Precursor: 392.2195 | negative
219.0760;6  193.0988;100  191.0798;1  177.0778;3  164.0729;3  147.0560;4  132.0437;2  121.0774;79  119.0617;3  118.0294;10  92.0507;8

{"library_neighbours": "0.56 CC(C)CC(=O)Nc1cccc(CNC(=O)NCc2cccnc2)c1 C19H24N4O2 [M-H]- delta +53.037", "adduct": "[M+HCOO]-", "neutral_mass": "347.2209", "formula": "C19H29N3O3", "precursor_ion": "C20H30N3O5-", "fragments": "193.0988 C10H13N2O2-, 121.0774 C7H9N2-, 118.0294 C7H4NO-", "groups": "amide; methoxy; urea; benzene ring", "name": "2-methoxy-N-{3-[({[(4-methylcyclohexyl)methyl]carbamoyl}amino)methyl]phenyl}acetamide", "smiles": "COCC(=O)Nc1cccc(CNC(=O)NCC2CCC(C)CC2)c1", "instrument": "Bruker timsTOF Pro 2", "collision_energy": "60 eV", "ccs": "197.7"}
